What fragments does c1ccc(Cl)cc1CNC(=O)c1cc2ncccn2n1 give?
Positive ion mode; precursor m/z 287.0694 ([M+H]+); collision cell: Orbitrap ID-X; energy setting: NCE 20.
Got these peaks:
125.0153 Th / 100
164.0456 Th / 7
270.0432 Th / 9
287.0699 Th / 5
